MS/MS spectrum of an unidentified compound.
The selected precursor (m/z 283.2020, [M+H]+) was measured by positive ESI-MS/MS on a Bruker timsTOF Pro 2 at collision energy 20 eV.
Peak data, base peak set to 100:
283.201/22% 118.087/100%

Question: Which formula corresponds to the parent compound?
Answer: C15H26N2O3
Question: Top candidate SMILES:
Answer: C1OCCOC1CNC(=O)NCCC1CC2CCC1C2
